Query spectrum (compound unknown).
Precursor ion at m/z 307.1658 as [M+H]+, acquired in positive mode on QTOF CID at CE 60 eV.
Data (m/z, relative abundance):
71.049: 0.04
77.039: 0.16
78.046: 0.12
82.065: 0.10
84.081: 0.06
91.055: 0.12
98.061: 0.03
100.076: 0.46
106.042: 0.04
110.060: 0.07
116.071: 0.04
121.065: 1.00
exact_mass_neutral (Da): 306.1580. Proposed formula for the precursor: C16H23N2O4+. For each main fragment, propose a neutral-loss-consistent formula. 121.065 C8H9O+, 100.076 C5H10NO+, 77.039 C6H5+. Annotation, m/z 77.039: C6H5+. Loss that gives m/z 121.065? C8H14N2O3. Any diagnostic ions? 121.065 = methoxybenzyl; 91.055 = benzyl/tropylium; 84.081 = tetrahydropyridinium (piperidine type); 77.039 = phenyl. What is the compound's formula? C16H22N2O4. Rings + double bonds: 7. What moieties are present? amide, alcohol, methoxy, benzene ring, piperidine. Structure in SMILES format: COc1ccc(CCC(=O)N2CCCC(O)(C(N)=O)C2)cc1.
